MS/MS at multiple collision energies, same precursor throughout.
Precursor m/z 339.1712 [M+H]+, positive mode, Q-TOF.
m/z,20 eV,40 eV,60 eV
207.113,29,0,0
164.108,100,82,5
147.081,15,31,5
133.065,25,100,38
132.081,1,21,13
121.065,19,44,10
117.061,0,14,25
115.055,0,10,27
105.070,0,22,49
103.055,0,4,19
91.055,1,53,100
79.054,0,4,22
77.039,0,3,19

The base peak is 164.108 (C10H14NO+) when the collision energy is low and 91.055 (C7H7+) when it is high.
Major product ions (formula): 207.113 C11H15N2O2+; 164.108 C10H14NO+; 147.081 C10H11O+; 133.065 C9H9O+; 132.081 C9H10N+; 121.065 C8H9O+; 115.055 C9H7+; 105.070 C8H9+
Formula: C20H22N2O3
What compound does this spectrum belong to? 1-(2-hydroxy-2,3-dihydro-1H-inden-1-yl)-3-[2-(2-methoxyphenyl)cyclopropyl]urea
Proposed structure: COc1ccccc1C1CC1NC(=O)NC1c2ccccc2CC1O
